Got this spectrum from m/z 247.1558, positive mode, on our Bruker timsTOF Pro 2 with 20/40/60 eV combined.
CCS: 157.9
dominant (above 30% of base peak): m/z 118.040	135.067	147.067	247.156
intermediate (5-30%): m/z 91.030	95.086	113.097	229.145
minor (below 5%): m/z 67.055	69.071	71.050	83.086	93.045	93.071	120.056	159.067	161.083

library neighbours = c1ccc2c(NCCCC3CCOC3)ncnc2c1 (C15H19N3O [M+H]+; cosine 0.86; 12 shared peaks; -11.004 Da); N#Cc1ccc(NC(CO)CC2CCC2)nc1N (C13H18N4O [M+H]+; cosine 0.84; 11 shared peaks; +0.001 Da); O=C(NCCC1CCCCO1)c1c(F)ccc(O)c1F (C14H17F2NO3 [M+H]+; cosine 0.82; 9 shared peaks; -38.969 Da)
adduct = [M+H]+
formula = C13H18N4O
fragments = 147.067 C7H7N4+; 135.067 C6H7N4+; 118.040 C6H4N3+; 95.086 C7H11+; 91.030 C5H3N2+
groups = nitrile; pyridine
smiles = CC(CC1CCOC1)Nc1ccc(C#N)c(N)n1
